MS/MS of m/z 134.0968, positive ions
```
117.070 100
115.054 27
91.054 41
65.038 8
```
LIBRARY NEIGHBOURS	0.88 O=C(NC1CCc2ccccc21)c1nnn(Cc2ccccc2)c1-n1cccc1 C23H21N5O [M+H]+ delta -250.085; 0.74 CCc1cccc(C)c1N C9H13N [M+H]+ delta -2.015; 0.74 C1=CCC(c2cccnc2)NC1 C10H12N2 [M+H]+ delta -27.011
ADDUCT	[M+H]+
NEUTRAL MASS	133.0891
CANDIDATE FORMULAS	C9H11N (+2.8 ppm)
FORMULA	C9H11N
NEUTRAL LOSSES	H3N (ammonia) to 117.070
DIAGNOSTIC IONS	91.054 = benzyl/tropylium
RDBE	5
GROUPS	primary amine, benzene ring
SMILES	NC1CC1c1ccccc1
INSTRUMENT	Orbitrap ID-X
COLLISION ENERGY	merged NCE 15/20/60
